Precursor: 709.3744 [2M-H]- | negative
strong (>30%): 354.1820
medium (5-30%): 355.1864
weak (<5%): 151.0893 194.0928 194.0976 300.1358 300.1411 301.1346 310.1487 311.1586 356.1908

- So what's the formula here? C20H25N3O3
- Top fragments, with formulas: 354.1820 C20H24N3O3-
- Can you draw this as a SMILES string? CC1Cc2c(C(=O)NCc3ccccc3OC3CCC3)n[nH]c2C(C)O1
- MS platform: Bruker timsTOF Pro 2
- Collision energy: 40 eV
- CCS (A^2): 262.8
